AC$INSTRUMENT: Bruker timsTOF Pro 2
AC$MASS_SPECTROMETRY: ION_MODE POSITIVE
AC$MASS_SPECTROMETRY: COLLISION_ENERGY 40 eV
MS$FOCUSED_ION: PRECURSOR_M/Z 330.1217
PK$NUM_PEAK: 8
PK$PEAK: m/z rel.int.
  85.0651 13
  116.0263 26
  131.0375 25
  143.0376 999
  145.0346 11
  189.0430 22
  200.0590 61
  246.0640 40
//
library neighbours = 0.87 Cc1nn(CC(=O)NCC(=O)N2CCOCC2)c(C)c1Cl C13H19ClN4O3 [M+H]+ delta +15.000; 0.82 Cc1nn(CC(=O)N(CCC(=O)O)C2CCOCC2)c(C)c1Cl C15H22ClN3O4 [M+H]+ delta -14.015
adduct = [M+H]+
formula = C14H20ClN3O4
fragments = 246.0640 C9H13ClN3O3+, 200.0590 C8H11ClN3O+, 143.0376 C6H8ClN2+
smiles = Cc1nn(CC(=O)N(CC(=O)O)C2CCOCC2)c(C)c1Cl
